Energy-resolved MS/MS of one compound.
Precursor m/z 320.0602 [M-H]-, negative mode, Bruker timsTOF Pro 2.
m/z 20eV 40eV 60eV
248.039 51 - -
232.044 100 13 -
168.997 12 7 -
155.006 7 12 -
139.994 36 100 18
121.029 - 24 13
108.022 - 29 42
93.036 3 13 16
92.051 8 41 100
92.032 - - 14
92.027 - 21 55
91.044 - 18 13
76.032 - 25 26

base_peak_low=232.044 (C12H10NO2S-); base_peak_high=92.051 (C6H6N-)
FORMULA: C15H15NO5S
SMILES: O=S(=O)(Nc1ccccc1)c1ccc(OCC)c(C(=O)O)c1
NAME: 2-ethoxy-5-(phenylsulfamoyl)benzoic acid
